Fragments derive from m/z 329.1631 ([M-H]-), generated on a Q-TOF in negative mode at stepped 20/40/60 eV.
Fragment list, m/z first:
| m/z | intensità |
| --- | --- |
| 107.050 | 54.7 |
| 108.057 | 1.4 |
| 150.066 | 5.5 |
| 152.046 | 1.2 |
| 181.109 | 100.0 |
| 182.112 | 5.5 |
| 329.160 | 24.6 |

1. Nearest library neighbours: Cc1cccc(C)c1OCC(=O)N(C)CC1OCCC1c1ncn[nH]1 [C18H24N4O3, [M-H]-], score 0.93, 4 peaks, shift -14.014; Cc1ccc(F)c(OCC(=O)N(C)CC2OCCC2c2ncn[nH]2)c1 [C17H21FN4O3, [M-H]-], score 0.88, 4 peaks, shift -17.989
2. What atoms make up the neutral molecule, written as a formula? C17H22N4O3
3. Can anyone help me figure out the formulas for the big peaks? 181.109 C8H13N4O-; 150.066 C7H8N3O-; 107.050 C7H7O-
4. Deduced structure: C(Oc1ccccc1C)C(=O)N(C)CC1OCCC1c1ncn[nH]1
5. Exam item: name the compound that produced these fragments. N-methyl-2-(2-methylphenoxy)-N-{[(2S,3S)-3-(1H-1,2,4-triazol-5-yl)oxolan-2-yl]methyl}acetamide
